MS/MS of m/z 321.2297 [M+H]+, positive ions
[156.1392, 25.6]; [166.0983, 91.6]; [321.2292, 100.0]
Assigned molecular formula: C17H28N4O2. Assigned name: N-(1-methyl-3-propyl-1H-pyrazol-5-yl)-1-oxa-4-azaspiro[5.5]undecane-4-carboxamide. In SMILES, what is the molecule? C1CN(C(=O)Nc2cc(CCC)nn2C)CC2(CCCCC2)O1. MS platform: Bruker timsTOF Pro 2. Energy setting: 20 eV.
